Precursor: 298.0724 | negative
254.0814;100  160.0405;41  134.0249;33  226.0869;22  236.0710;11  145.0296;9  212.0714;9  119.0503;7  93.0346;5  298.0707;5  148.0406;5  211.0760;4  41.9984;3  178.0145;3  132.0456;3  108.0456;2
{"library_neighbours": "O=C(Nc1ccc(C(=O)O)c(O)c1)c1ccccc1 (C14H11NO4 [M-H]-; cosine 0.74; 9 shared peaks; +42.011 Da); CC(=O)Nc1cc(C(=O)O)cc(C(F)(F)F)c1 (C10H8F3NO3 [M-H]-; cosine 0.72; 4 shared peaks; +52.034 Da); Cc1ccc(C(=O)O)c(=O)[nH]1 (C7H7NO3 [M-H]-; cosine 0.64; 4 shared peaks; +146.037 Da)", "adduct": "[M-H]-", "formula": "C16H13NO5", "precursor_ion": "C16H12NO5-", "fragments": "254.0814 C15H12NO3-, 236.0710 C15H10NO2-, 226.0869 C14H12NO2-, 160.0405 C9H6NO2-, 134.0249 C7H4NO2-", "diagnostic_ions": "41.9984 = cyanate", "rdbe": "11", "np_class": "Alkaloids > Anthranilic acid alkaloids", "smiles": "O=C(C=Cc1ccc(O)cc1)Nc1ccc(O)cc1C(=O)O", "name": "Avenanthramide A", "reported_from": "Avena sativa", "instrument": "Orbitrap ID-X", "collision_energy": "NCE 30"}
